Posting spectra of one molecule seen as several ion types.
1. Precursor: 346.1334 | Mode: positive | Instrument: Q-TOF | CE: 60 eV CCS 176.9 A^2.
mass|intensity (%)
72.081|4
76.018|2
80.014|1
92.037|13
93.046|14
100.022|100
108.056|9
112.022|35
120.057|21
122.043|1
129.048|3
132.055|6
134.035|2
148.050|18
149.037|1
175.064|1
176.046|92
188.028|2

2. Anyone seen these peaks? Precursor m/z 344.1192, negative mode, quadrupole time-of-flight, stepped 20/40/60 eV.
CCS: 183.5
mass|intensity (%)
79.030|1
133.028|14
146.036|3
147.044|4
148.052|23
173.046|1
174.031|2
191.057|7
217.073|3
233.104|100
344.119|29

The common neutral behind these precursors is 345.1261 from 346.1334 as [M+H]+, 345.1265 from 344.1192 as [M-H]-.
{"formula": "C16H19N5O2S", "fragments": "from the [M+H]+ precursor, 176.046 C8H6N3O2+, 148.050 C7H6N3O+, 120.057 C6H6N3+, 112.022 C5H6NS+, 100.022 C4H6NS+", "smiles": "CC(C)N(CCc1nccs1)C(=O)c1cnc2c(cnn2C)c1O"}
